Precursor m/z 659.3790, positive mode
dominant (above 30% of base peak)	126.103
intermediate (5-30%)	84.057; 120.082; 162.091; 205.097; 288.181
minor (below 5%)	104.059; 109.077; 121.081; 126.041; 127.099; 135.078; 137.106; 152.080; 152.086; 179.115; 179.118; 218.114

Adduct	[2M+H]+
Neutral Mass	329.1852
Formula	C17H23N5O2
Fragments	162.091 C10H12NO+, 126.103 C6H12N3+, 84.057 C3H6N3+
Smiles	CC(=O)Nc1ccc(CCNC(=O)Nc2cnn(C(C)C)c2)cc1
Instrument	Bruker timsTOF Pro 2
Collision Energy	60 eV
Ccs	256.3
